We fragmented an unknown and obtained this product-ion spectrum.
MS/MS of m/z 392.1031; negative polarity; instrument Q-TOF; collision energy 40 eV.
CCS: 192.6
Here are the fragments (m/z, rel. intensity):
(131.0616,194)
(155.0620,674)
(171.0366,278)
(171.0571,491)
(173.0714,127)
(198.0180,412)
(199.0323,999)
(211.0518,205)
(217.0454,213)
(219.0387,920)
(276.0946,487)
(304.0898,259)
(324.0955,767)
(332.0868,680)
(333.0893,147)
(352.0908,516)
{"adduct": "[M-H]-", "neutral_mass": "393.1100", "precursor_ion": "C19H14F4N3O2-", "formula": "C19H15F4N3O2", "smiles": "Cc1ccc(-n2[nH]c(C(=O)NC(c3ccc(F)cc3)C(F)(F)F)cc2=O)cc1"}
